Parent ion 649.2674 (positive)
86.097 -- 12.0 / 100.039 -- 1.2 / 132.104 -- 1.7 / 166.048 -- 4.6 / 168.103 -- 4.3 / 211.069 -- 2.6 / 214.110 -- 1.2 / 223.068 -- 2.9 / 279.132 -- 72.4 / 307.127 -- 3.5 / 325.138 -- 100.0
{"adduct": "[2M+H]+", "formula": "C13H19F3N2O4", "precursor_ion": "C26H39F6N4O8+", "smiles": "CC(C)CC(NC(=O)C1CC(=O)N(CC(F)(F)F)C1)C(=O)O", "instrument": "Bruker timsTOF Pro 2", "collision_energy": "stepped 20/40/60 eV", "ccs": "238.7"}
